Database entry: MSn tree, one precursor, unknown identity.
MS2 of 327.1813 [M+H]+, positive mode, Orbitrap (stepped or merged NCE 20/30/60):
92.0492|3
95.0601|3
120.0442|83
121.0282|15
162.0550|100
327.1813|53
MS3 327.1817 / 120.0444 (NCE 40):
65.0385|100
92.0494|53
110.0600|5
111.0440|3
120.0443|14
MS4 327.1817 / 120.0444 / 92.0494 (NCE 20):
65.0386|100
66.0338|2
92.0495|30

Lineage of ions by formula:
C18H23N4O2+, minus C11H17N3O gives C7H6NO+, minus CO gives C6H6N+
Question: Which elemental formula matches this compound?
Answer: C18H22N4O2
Question: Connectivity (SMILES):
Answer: CC(=O)Nc1ccc(C(=O)N2CCCC(c3cnn(C)c3)C2)cc1
